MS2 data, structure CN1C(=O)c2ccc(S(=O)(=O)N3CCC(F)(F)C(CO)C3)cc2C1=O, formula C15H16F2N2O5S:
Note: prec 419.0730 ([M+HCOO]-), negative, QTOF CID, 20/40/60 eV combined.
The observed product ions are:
150.0592 29
160.0385 26 C9H6NO2-
176.0374 277
206.9949 28
207.0057 40
271.0878 37
277.0652 69 C13H13N2O3S-
277.0740 40
309.0726 24
373.0674 66 C15H15F2N2O5S-
375.0828 999 C15H17F2N2O5S-
419.0727 356
CCS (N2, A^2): 185.3
